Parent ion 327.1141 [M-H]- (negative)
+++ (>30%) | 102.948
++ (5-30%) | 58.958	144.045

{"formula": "C21H16N2O2", "smiles": "c12ccccc1cccc2C(=O)NCc1cncc(-c2ccco2)c1", "instrument": "Orbitrap ID-X", "collision_energy": "60% (normalized)"}
